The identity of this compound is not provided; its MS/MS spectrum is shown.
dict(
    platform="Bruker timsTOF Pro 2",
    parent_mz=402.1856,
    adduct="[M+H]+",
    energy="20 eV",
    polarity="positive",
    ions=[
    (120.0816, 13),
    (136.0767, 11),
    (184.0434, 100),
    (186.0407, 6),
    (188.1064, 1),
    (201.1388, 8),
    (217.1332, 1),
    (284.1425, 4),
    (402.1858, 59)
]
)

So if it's [M+H]+, the molecule itself is 402.1856 - 1.0073 = 401.1783 Da.
97 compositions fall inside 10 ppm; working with C21H27N3O3S (+2.5 ppm; RDBE 10).
Fragment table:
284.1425 C13H22N3O2S+, loss of C8H6O
201.1388 C13H17N2+, loss of C8H11NO3S
184.0434 C8H10NO2S+, loss of C13H18N2O
136.0767 C8H10NO+, loss of C13H18N2O2S
120.0816 C8H10N+, loss of C13H18N2O3S
Correct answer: CN(C)c1ccc(S(=O)(=O)NCC2CCN(C(=O)Cc3ccccc3)C2)cc1 with formula C21H27N3O3S
